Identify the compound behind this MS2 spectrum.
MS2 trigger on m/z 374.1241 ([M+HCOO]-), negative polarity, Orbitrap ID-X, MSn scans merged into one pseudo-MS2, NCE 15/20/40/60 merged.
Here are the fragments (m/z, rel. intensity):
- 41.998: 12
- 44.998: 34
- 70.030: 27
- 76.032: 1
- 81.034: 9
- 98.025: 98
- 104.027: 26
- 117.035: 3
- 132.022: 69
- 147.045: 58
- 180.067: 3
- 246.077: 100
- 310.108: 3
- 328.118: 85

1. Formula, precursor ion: C19H20NO7-
2. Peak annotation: 328.118 C18H18NO5-, 246.077 C13H12NO4-, 147.045 C9H7O2-, 132.022 C8H4O2-, 104.027 C7H4O-, 98.025 C4H4NO2-, 70.030 C3H4NO-, 41.998 CNO-
3. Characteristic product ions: 41.998 = cyanate
4. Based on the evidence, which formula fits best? C18H19NO5
5. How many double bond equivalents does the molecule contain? 10
6. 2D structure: COc1cccc2cc(C(=O)NCC(C)(O)Cc3ccco3)oc12
